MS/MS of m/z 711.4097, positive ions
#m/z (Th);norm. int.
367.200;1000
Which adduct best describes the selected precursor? [2M+Na]+. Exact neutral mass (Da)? 344.2100. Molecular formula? C20H28N2O3. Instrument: Bruker timsTOF Pro 2. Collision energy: 40 eV. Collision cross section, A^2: 264.4.
